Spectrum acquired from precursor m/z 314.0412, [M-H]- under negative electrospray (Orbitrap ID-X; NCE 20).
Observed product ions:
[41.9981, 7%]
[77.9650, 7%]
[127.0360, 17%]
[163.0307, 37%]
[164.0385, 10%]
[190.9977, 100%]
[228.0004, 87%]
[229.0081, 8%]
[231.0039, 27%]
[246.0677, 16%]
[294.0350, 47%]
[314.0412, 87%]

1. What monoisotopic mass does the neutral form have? 315.0489
2. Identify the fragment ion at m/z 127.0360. C7H5F2-
3. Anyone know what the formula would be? C12H11F2N3O3S
4. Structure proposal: Cc1cc(F)c(S(=O)(=O)Nc2nnc(C3CC3)o2)cc1F
